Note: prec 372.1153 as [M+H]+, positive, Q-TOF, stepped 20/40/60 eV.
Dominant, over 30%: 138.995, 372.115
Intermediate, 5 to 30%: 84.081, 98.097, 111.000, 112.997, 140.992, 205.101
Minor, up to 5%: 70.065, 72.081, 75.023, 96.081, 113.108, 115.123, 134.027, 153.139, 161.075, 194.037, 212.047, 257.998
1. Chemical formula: C16H22ClN3O3S
2. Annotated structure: O=C(c1cccc(Cl)c1)N1CC(S(=O)(=O)NCCN2CCCC2)C1
